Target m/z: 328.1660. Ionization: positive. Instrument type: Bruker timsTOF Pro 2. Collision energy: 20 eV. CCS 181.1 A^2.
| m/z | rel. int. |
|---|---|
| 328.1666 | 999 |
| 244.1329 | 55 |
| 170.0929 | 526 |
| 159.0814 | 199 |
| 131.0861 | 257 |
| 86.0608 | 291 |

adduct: [M+H]+
neutral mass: 327.1583
formula: C18H21N3O3
precursor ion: C18H22N3O3+
rdbe: 10
smiles: Cc1ccc(C=CCC(=O)N2CC(O)CC2c2nc(C)no2)cc1
